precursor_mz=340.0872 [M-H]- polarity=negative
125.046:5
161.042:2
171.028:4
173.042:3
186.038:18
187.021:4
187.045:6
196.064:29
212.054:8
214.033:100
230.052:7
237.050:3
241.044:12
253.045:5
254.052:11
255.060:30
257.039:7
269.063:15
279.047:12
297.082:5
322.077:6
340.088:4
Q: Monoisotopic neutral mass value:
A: 341.0946
Q: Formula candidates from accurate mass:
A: C16H15N5O2S (-0.5 ppm), C9H18F3NO9 (+3.3 ppm), C17H16N3O3P (+4.5 ppm), C9H17F5N3O3P (+5.0 ppm), C12H21ClFN3O3S (-9.2 ppm); 77 CHNOPSFCl formulas within 10 ppm
Q: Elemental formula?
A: C16H15N5O2S
Q: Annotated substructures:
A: amide, benzene ring, thiophene
Q: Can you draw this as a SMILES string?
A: Cc1sc(NC(=O)c2cnnn2C)c(C(N)=O)c1-c1ccccc1
Q: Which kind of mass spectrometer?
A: Bruker timsTOF Pro 2
Q: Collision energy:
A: 40 eV
Q: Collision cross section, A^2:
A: 181.0
